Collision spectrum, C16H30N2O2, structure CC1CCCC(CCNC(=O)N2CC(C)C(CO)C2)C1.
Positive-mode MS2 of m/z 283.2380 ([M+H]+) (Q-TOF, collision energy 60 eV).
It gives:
79.056:100[C6H7+] 98.098:95[C6H12N+] 81.071:92[C6H9+] 116.108:63[C6H14NO+] 77.040:34[C6H5+] 81.059:32[C5H7N+] 96.082:26[C6H10N+] 82.030:26[C4H4NO+] 80.051:24[C5H6N+] 82.067:22[C5H8N+] 69.072:15[C5H9+] 83.075:14[C5H9N+] 96.046:9[C5H6NO+] 106.065:6[C7H8N+] 70.065:5[C4H8N+] 68.051:5[C4H6N+] 94.066:4[C6H8N+] 110.062:4[C6H8NO+] 78.035:4[C5H4N+] 67.055:3[C5H7+]
CCS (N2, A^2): 178.0
